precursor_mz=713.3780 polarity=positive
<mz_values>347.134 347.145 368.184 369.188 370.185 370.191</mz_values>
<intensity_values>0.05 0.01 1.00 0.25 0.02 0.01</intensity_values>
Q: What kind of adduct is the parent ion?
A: [2M+Na]+
Q: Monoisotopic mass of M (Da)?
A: 345.1940
Q: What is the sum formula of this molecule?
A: C20H27NO4
Q: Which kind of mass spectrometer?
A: Bruker timsTOF Pro 2
Q: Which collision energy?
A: 20/40/60 eV combined
Q: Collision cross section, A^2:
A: 257.9
